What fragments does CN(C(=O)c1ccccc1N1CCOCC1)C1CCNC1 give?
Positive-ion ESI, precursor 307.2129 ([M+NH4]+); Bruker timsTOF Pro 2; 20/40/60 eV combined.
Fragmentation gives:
109.0404	92	C5H5N2O+
151.0878	23
152.0830	85
194.1299	34
237.1715	33
265.1666	13
279.2183	35
307.2132	100
CCS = 176.5
